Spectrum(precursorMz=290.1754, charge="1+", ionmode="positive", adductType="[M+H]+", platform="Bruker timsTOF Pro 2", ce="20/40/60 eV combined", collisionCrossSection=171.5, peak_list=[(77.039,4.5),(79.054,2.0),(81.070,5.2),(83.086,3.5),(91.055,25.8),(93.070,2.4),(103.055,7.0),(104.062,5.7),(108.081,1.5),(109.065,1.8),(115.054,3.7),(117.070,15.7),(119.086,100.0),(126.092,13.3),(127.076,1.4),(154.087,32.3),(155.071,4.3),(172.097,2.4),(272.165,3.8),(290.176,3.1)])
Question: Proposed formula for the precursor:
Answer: C17H24NO3+
Question: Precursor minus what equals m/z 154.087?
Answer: C9H12O
Question: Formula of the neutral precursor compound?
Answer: C17H23NO3
Question: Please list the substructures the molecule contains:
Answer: carboxylic acid; amide; benzene ring
Question: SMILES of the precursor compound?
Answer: Cc1ccccc1C(C)NC(=O)C1CCCC(C(=O)O)C1
